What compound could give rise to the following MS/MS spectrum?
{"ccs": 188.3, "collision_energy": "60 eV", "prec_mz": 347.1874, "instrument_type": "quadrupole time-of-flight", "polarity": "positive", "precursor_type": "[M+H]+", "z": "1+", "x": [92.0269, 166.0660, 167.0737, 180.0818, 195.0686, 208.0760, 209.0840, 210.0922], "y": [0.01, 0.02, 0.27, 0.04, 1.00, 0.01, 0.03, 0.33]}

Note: [M+H]+ assumed; M = 347.1874 - 1.0073 = 346.1801 Da.
Formula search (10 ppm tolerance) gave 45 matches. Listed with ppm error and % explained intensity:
C21H22N4O +2.2 ppm, 100%
C17H27FO6 +2.8 ppm, 100%
C17H30O5S -3.7 ppm, 100%
Equally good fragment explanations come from C21H22N4O and C17H27FO6. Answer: C21H22N4O, with +2.2 ppm error and RDBE 13.
Assign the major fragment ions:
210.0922 C14H12NO+, loss of C7H11N3
180.0818 C13H10N+, loss of C8H13N3O
167.0737 C12H9N+, loss of C9H14N3O
Possible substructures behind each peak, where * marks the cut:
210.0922 *C(=O)c1ccccc1N(C)c1ccccc1
180.0818 *c1ccccc1N(C)c1ccccc1
167.0737 *c1ccccc1N(*)c1ccccc1
Compound: CN(c1ccccc1)c1ccccc1C(=O)NC1CCc2[nH]ncc2C1; Formula: C21H22N4O
